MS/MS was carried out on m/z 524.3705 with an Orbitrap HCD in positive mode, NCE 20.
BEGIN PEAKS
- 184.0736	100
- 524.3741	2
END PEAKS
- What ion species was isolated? [M]+
- Deduce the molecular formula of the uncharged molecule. C26H55NO7P+
- Peaks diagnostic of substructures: 184.0736 = phosphocholine head group
- Best-matching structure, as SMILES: CCCCCCCCCCCCCCCCOCC(COP(=O)(O)OCC[N+](C)(C)C)OC(C)=O
- What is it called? Platelet activating factor
